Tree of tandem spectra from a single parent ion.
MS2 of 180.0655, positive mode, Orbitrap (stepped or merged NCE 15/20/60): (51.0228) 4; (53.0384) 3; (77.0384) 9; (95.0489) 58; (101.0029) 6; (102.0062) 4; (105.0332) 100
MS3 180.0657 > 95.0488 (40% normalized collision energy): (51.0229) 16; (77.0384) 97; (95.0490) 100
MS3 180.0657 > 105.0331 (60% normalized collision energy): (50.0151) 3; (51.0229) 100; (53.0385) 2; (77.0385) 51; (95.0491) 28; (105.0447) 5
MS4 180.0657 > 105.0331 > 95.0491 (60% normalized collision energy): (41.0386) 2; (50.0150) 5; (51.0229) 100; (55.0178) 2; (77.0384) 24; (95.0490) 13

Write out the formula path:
C9H10NO3+ -(C2H5NO2)-> C7H5O+
adduct: [M+H]+
formula: C9H9NO3
class: Benzoic acids and derivatives
np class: Amino acids and Peptides; Small peptides; Aminoacids
smiles: O=C(O)CNC(=O)c1ccccc1
name: Hippuric acid
main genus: Homo
